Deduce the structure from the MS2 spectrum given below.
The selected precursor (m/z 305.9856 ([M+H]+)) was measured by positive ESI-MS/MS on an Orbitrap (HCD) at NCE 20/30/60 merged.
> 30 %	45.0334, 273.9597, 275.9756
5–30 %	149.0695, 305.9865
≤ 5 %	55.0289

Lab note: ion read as [M+H]+, so M = 305.9856 - 1.0073 = 304.9783 Da.
Elemental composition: C7H8IN5O, +3.2 ppm, RDBE 6.
Taking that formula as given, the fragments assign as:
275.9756 C6H7IN5+, loss of formaldehyde (CH2O)
273.9597 C6H5IN5+, loss of methanol (CH4O)
45.0334 C2H5O+, loss of C5H4IN5
Structure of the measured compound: 5-(4-iodo-1H-pyrazol-1-yl)-1-(methoxymethyl)-1H-1,2,4-triazole, C7H8IN5O, COCn1ncnc1-n1cc(I)cn1.
